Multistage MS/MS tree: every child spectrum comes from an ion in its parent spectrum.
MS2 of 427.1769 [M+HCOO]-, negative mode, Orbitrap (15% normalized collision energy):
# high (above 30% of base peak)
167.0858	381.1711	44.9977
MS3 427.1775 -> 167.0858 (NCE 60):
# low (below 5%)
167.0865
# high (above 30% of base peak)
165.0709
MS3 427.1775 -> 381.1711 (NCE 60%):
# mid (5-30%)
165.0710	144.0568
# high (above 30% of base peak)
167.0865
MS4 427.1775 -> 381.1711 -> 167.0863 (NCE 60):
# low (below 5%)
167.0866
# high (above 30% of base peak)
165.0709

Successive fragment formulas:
C25H23N4O3- -(C12H12N4O3)-> C13H11-
C25H23N4O3- -(CH2O2)-> C24H21N4O- -(C11H10N4O)-> C13H11-
FORMULA: C24H22N4O
SMILES: O=C(NCCn1cc(-c2cccnc2)cn1)C(c1ccccc1)c1ccccc1
NAME: 2,2-diphenyl-N-{2-[4-(pyridin-3-yl)-1H-pyrazol-1-yl]ethyl}acetamide
